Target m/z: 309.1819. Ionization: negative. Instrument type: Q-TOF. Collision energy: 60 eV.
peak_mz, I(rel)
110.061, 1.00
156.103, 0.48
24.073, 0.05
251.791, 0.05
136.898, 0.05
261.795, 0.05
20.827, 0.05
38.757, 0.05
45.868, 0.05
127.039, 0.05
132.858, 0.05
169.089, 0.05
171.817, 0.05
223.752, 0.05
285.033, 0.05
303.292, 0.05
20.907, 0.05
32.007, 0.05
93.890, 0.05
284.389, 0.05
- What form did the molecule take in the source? [M-H]-
- Suggest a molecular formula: C16H26N2O4
- RDBE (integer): 5
- Which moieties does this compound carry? carboxylic acid, amide, lactam, piperidine
- Inferred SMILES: O=C(O)CCC1CCN(C(=O)CN2CCCCCC2=O)CC1
